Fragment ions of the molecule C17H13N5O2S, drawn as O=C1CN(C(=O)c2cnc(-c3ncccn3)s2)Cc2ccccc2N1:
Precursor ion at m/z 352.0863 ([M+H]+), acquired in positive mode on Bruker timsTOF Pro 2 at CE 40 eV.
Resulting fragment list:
peak 106.065 999;
peak 190.008 282;
peak 162.013 228;
peak 132.045 66;
peak 118.065 47;
peak 219.034 47;
peak 77.039 35
Collision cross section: 178.5
